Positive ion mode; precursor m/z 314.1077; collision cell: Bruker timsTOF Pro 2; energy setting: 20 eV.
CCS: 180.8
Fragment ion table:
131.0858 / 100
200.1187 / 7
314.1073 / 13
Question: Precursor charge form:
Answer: [M+H]+
Question: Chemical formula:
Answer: C15H15N5OS
Question: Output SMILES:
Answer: c1ncn(Cc2nnc(SCc3ccc4c(c3)CCC4)o2)n1
